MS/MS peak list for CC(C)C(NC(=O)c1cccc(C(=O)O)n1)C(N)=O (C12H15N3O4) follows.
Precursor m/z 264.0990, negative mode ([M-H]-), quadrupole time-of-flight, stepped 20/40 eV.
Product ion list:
big peaks, over 30%: [220.110 [C11H14N3O2-]]
mid-size peaks, 5 to 30%: [177.101 141.067 [C6H9N2O2-] 78.034 [C5H4N-]]
small peaks, up to 5%: [177.095]
Ion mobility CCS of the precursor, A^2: 159.4
